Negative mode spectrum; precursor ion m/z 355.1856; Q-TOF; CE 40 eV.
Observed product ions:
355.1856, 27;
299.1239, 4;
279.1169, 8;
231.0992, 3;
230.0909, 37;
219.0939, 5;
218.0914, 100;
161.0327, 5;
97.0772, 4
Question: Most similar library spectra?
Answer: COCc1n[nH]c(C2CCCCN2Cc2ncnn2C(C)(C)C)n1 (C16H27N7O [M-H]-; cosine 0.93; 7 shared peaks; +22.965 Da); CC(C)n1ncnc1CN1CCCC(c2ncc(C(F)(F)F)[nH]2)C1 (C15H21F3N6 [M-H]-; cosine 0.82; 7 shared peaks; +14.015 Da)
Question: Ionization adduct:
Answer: [M-H]-
Question: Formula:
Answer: C16H23F3N6
Question: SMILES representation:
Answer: CC(C)(C)n1ncnc1CN1CCCC(c2ncc(C(F)(F)F)[nH]2)C1
